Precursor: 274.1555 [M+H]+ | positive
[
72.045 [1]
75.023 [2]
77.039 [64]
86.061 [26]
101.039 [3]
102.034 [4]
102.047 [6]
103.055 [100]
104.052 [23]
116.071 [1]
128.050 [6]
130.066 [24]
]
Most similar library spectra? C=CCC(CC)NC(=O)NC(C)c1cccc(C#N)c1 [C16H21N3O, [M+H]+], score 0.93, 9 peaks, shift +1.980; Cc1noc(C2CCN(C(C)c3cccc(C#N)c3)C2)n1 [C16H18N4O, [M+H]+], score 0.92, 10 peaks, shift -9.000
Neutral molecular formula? C15H19N3O2
What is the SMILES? CNC(=O)C1CN(C(C)c2cccc(C#N)c2)CCO1
Which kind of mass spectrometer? Bruker timsTOF Pro 2
Energy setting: 60 eV
Collision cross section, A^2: 172.1
